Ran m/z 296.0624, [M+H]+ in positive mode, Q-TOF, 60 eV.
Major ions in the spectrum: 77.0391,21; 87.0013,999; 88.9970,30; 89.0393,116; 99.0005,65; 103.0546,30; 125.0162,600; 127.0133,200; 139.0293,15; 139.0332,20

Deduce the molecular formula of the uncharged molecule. C13H14ClN3OS. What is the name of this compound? N-[1-(4-chlorophenyl)-2-methylpropyl]-1,2,3-thiadiazole-5-carboxamide. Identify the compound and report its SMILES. CC(C)C(NC(=O)c1cnns1)c1ccc(Cl)cc1.
